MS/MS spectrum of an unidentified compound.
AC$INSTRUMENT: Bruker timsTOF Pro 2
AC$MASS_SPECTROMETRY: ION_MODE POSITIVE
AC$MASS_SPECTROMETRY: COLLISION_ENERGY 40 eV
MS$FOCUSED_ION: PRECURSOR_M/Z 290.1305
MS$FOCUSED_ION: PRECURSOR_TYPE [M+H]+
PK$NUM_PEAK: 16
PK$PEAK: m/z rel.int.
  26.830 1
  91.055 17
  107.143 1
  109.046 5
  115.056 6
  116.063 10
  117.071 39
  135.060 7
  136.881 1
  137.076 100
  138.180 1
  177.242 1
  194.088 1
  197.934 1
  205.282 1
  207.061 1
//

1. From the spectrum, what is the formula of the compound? C15H16FN3O2
2. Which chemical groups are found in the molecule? amide; benzene ring; aryl fluoride
3. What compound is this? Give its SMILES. Cc1cc(F)ccc1C(C)NC(=O)c1nc(C2CC2)no1
